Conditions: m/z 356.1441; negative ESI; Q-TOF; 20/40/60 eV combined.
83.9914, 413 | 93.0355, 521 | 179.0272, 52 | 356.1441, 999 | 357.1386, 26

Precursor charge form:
[M-H]-
Formula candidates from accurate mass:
C19H23N3O2S (+0.8 ppm), C27H19N (-1.0 ppm), C13H28ClN3O4S (+6.9 ppm), C16H24ClF4NO (+8.7 ppm); 66 CHNOPSFCl formulas within 10 ppm
Based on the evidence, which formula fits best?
C19H23N3O2S
Which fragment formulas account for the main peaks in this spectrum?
179.0272 C8H7N2OS-, 93.0355 C6H5O-, 83.9914 C3H2NS-
What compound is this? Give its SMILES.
O=C(NC(c1nccs1)C1CC1)N1CCC(Oc2ccccc2)CC1
